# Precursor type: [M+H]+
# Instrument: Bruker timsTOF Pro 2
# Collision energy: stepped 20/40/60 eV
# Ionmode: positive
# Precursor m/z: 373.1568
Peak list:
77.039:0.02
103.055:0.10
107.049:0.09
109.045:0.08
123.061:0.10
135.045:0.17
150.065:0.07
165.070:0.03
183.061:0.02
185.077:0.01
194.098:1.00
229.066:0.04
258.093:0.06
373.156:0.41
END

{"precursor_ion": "C20H22FN2O4+", "fragments": "258.093 C15H13FNO2+, 194.098 C11H13FNO+, 109.045 C7H6F+, 107.049 C7H7O+, 103.055 C8H7+", "diagnostic_ions": "109.045 = fluorobenzyl", "formula": "C20H21FN2O4", "smiles": "O=C(O)c1ccc(CNC(=O)C(c2ccccc2F)N2CCOCC2)cc1"}
